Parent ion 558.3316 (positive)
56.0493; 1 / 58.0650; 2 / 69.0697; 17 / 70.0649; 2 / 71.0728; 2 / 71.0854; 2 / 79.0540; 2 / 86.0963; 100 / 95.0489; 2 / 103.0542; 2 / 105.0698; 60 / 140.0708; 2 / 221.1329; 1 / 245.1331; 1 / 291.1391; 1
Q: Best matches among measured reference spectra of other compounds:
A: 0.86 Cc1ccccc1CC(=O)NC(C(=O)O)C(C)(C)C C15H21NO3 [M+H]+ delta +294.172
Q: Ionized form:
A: [M+H]+
Q: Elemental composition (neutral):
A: C34H43N3O4
Q: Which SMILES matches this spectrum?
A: Cc1cc(CCCC(CC(=O)NO)C(=O)NC(C(=O)NC(C)c2ccccc2)C(C)(C)C)ccc1-c1ccccc1
Q: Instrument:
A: Orbitrap ID-X
Q: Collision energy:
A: NCE 60
